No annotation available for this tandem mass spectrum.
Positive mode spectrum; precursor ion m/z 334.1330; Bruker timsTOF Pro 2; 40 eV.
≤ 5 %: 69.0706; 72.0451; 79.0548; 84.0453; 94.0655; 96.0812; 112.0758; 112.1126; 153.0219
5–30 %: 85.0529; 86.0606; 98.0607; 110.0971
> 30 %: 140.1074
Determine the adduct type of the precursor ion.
[M+H]+
Proposed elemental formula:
C17H20ClN3O2
Elucidated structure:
Clc1cccc(-c2noc(CCN3CCOCC3C3CC3)n2)c1
